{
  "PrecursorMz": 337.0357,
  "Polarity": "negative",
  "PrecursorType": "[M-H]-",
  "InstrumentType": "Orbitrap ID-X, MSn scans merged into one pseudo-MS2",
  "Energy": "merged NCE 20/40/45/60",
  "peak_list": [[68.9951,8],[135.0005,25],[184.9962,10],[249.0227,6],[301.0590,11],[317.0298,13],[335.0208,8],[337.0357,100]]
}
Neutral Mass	338.0434
Candidate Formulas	C10H12ClFN4O6 (+0.1 ppm), C16H10ClF3N2O (-1.2 ppm), C19H9ClF2N2 (+2.2 ppm), C12H11F4N2O3P (-4.0 ppm), C13H19ClO4S2 (+4.9 ppm); 59 CHNOPSFCl formulas within 5 ppm
Formula	C16H10ClF3N2O
